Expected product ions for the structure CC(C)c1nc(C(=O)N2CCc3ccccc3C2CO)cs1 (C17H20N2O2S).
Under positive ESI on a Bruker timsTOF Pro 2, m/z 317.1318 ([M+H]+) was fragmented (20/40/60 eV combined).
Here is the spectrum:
large [30-100%] at m/z 146.097 [C10H12N+], 154.033 [C7H8NOS+], 299.122 [C17H19N2OS+].
medium [5-30%] at m/z 83.991 [C3H2NS+], 126.038 [C6H8NS+], 128.062 [C10H8+], 129.070 [C10H9+], 317.132 [C17H21N2O2S+].
CCS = 174.3
